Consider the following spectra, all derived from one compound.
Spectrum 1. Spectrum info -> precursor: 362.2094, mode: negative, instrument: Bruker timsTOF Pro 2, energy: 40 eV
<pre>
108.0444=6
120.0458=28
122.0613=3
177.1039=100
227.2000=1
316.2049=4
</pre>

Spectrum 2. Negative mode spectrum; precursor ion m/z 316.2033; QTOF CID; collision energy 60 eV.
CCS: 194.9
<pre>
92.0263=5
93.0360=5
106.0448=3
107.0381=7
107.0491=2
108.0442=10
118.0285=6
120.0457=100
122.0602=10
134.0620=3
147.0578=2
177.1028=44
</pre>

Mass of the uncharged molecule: 317.2112 from 362.2094 as [M+HCOO]-, 317.2106 from 316.2033 as [M-H]-.
Formula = C18H27N3O2
Fragments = from the [M-H]- precursor, 177.1028 C10H13N2O-; 122.0602 C7H8NO-; 120.0457 C7H6NO-; 108.0442 C6H6NO-; 107.0381 C6H5NO-
Name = N-(2,2-dimethylcyclopentyl)-4-(3-hydroxyphenyl)piperazine-1-carboxamide
Smiles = CC1(C)CCCC1NC(=O)N1CCN(c2cccc(O)c2)CC1
